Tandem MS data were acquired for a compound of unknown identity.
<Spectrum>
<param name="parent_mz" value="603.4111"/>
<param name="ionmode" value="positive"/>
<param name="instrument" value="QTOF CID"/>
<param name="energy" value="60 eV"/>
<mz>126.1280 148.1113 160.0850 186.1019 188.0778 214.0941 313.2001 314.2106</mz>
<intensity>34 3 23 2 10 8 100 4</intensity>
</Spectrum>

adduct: [2M+Na]+
fragments: 313.2001 C16H26N4NaO+; 160.0850 C7H11N3Na+; 126.1280 C8H16N+
formula: C16H26N4O
smiles: C1CCCCN(C(C)C(=O)Nc2[nH]nc(C3CC3)c2C)C1
